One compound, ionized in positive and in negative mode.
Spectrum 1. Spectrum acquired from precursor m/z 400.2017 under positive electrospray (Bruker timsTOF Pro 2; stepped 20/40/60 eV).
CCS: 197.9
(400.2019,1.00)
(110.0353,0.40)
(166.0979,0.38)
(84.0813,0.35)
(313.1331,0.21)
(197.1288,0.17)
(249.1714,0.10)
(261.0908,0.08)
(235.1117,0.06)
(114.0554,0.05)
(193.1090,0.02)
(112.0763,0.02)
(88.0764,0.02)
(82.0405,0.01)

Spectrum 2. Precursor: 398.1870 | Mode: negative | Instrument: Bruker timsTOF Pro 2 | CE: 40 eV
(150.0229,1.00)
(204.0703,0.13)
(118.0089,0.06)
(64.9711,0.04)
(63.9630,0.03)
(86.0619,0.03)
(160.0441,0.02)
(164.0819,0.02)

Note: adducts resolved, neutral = 399.1944 from 400.2017 as [M+H]+; 399.1943 from 398.1870 as [M-H]-.
Which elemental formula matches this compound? C17H29N5O4S
Major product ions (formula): from the [M+H]+ precursor, 313.1331 C13H21N4O3S+, 249.1714 C13H21N4O+, 166.0979 C8H12N3O+, 110.0353 C4H4N3O+, 84.0813 C5H10N+
What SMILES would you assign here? O1CCN(S(=O)(=O)C2CCCN(C(=O)Nc3cnn(CC(C)C)c3)C2)CC1
